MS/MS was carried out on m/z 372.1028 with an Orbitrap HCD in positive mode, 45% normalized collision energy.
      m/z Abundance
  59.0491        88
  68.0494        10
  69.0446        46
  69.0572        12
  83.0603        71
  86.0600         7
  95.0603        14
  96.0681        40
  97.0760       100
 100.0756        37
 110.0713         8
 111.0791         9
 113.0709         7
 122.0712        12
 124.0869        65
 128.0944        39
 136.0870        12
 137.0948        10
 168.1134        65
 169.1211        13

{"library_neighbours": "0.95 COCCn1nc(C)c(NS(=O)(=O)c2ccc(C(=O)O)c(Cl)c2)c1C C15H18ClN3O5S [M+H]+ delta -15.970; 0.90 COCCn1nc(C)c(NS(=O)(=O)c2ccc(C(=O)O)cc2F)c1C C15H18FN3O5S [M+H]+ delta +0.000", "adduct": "[M+H]+", "neutral_mass": "371.0951", "candidate_formulas": "C14H24F2NO2PS2 (+0.3 ppm), C15H18FN3O5S (+1.1 ppm), C12H19F2N3O6S (-2.0 ppm), C11H22F4NO4PS (+3.2 ppm), C11H17F3N5O4P (-4.0 ppm); 62 CHNOPSFCl formulas within 5 ppm", "formula": "C15H18FN3O5S", "precursor_ion": "C15H19FN3O5S+", "smiles": "COCCn1nc(C)c(NS(=O)(=O)c2ccc(C(=O)O)c(F)c2)c1C"}
